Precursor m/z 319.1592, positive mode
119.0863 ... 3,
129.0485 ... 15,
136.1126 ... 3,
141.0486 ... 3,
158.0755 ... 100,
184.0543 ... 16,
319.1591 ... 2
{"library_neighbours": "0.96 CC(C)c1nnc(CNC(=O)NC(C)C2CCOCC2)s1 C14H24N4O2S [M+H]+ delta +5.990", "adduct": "[M+H]+", "formula": "C16H22N4OS", "fragments": "184.0543 C7H10N3OS+, 158.0755 C6H12N3S+, 129.0485 C5H9N2S+, 119.0863 C9H11+", "smiles": "Cc1ccccc1CCNC(=O)NCc1nnc(C(C)C)s1", "name": "1-[2-(2-methylphenyl)ethyl]-3-{[5-(propan-2-yl)-1,3,4-thiadiazol-2-yl]methyl}urea", "instrument": "Bruker timsTOF Pro 2", "collision_energy": "20 eV", "ccs": "172.8"}
